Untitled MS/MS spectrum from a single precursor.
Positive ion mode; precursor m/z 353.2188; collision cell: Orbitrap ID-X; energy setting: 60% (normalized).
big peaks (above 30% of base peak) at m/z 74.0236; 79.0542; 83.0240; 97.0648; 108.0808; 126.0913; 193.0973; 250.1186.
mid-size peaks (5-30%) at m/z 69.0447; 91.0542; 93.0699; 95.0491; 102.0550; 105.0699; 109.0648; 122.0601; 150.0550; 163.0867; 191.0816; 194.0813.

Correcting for [M+H]+, the parent compound comes out at 353.2188 - 1.0073 = 352.2115 Da.
Entry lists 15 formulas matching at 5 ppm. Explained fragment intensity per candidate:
C17H28N4O4 +1.3 ppm, 100%
C15H30F2N4OS +1.9 ppm, 68%
C11H29N8O3P +4.3 ppm, 74%
Consensus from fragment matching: C17H28N4O4 (+1.3 ppm error, RDBE 6).
Fragment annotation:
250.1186 C12H16N3O3+, loss of C5H13NO
193.0973 C10H13N2O2+, loss of C7H16N2O2
126.0913 C7H12NO+, loss of C10H17N3O3
108.0808 C7H10N+, loss of C10H19N3O4
97.0648 C6H9O+, loss of C11H20N4O3
83.0240 C3H3N2O+, loss of C14H26N2O3
79.0542 C6H7+, loss of C11H22N4O4
Bond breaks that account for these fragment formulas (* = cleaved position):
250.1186 *C(=O)N1CC(c2nc(C)no2)C2(CCOCC2)C1
97.0648 *CC1(*)CCOCC1
83.0240 *c1nc(C)no1
It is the C17H28N4O4 compound drawn as CCOCCCNC(=O)N1CC(c2nc(C)no2)C2(CCOCC2)C1.
